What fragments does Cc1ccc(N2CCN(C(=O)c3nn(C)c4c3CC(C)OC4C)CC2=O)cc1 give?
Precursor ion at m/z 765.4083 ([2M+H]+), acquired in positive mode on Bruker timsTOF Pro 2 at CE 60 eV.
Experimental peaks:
383.2067: 39% (C21H27N4O3+), 236.1402: 10% (C12H18N3O2+)
194.0969: 5%, 193.0977: 100% (C10H13N2O2+)
161.0967: 3% (C11H13O+), 146.0981: 3% (C10H12N+)
119.0479: 3% (C8H7O+), 107.0487: 2%
CCS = 277.4
